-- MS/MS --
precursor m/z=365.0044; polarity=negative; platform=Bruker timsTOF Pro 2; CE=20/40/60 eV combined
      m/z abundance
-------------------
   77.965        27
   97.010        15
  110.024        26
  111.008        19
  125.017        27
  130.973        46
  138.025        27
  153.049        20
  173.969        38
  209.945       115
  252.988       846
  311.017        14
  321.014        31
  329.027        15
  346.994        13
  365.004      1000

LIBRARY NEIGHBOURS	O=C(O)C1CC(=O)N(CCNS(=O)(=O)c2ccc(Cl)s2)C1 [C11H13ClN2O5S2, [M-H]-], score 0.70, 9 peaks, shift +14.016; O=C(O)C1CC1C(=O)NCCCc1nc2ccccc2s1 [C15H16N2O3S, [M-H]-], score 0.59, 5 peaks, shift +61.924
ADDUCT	[M-H]-
FORMULA	C12H15ClN2O5S2
PRECURSOR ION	C12H14ClN2O5S2-
SMILES	Cc1cc(S(=O)(=O)NCCN2CC(C(=O)O)CC2=O)sc1Cl
